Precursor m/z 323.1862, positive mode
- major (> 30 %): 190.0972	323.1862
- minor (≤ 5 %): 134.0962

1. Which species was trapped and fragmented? [M+H]+
2. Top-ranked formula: C19H22N4O
3. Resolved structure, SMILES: O=C(NCCN1CCc2ccccc2C1)c1cc(C2CC2)ncn1
4. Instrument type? Orbitrap ID-X
5. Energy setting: NCE 20
